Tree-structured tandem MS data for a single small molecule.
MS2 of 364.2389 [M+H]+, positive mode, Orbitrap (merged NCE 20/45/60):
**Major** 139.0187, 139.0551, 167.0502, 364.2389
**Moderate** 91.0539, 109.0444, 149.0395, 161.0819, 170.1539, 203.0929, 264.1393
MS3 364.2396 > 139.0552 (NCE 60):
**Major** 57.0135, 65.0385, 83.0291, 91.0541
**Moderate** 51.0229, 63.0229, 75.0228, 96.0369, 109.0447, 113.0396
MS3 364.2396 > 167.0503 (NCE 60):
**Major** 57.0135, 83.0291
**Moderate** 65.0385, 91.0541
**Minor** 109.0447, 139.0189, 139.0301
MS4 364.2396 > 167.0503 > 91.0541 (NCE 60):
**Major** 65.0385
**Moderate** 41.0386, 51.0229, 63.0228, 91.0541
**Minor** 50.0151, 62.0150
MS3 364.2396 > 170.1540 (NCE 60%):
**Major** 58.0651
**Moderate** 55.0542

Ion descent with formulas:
C20H31FN3O2+ -(C12H23N3O)-> C8H8FO+
C20H31FN3O2+ -(C11H23N3)-> C9H8FO2+ -(C2HFO2)-> C7H7+
formula	C20H30FN3O2
smiles	CCOc1c(F)cccc1C(=O)N1CCC(CN2CCN(C)CC2)CC1
